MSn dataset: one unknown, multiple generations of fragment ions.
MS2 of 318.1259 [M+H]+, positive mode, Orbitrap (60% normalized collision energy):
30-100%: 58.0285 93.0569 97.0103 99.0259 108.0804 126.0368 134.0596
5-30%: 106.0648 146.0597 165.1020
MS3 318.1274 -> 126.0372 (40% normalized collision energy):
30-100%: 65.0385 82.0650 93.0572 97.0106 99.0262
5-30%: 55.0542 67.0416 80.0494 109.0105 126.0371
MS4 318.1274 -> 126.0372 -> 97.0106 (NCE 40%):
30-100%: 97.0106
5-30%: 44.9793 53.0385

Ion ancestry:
C16H20N3O2S+ -(C10H12N2O2)-> C6H8NS+ -(CH3N)-> C5H5S+
1. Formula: C16H19N3O2S
2. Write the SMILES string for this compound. c1csc(CC(N)C(=O)Nc2ccc(C(=O)NC)cc2C)c1
